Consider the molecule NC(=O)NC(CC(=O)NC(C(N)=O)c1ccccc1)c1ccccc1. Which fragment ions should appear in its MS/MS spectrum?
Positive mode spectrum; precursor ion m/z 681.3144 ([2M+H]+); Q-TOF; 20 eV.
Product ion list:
strong (>30%): 341.1622 [C18H21N4O3+]
medium (5-30%): 324.1325 [C18H18N3O3+]
Ion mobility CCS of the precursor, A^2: 258.5
